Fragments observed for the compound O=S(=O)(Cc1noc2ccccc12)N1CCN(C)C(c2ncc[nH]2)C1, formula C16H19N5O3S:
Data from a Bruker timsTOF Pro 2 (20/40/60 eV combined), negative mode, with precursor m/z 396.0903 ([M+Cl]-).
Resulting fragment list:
{"mz": [118.0403,120.0442,130.0307,132.0426,134.0718,134.0740,147.0667,165.1137,296.1498,360.1146],
 "abundance": [5,7,37,4,6,5,2,100,38,35]}
Collision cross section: 186.4
